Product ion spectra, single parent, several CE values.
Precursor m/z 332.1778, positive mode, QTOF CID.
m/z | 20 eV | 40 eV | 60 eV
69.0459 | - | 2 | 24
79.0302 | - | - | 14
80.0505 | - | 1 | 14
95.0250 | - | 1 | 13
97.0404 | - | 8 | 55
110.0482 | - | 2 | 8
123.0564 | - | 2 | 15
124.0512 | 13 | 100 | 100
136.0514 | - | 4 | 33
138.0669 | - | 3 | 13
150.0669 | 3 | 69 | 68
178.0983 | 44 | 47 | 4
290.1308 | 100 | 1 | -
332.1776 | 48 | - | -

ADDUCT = [M+H]+
FORMULA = C18H22FN3O2
SMILES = CC(C)Oc1nccnc1N1CCC(Oc2ccc(F)cc2)CC1
